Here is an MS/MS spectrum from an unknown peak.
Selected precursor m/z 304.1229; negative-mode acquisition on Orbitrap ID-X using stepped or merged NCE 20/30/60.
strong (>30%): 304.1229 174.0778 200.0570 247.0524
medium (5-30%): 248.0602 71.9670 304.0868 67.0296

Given [M-H]-, one obtains M = 304.1229 + 1.0073 = 305.1302 Da.
Formula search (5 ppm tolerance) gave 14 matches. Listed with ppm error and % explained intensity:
C12H21FN3O3P -0.9 ppm, 25%
C14H19N5OS -2.8 ppm, 100%
C14H16FN5O2 +4.5 ppm, 75%
Anyone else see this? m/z 71.9670 fits C2OS- from C14H19N5OS but nothing from C14H16FN5O2.
Formula C14H19N5OS matches the most product ion signal (-2.8 ppm, 8 rings plus double bonds).
Fragments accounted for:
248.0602 C10H10N5OS-, loss of butene (C4H8)
247.0524 C10H9N5OS-, loss of C4H9
200.0570 C9H6N5O-, loss of C5H12S
174.0778 C8H8N5-, loss of C6H10OS
71.9670 C2OS-, loss of C12H18N5
Give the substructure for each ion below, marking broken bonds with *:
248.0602 *SCC(=O)Nc1n[nH]c(-c2cccc(C)n2)n1
247.0524 *SCC(=O)Nc1n[nH]c(-c2cccc(C)n2)n1
200.0570 *C(=O)Nc1n[nH]c(-c2cccc(C)n2)n1
174.0778 *Nc1n[nH]c(-c2cccc(C)n2)n1
The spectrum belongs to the C14H19N5OS compound Cc1cccc(-c2nc(NC(=O)CSC(C)(C)C)n[nH]2)n1.
